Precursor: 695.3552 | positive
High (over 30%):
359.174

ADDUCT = [2M+Na]+
FORMULA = C21H24N2O2
FRAGMENTS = 359.174 C21H24N2NaO2+
INSTRUMENT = Bruker timsTOF Pro 2
COLLISION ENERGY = stepped 20/40/60 eV
CCS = 267.7
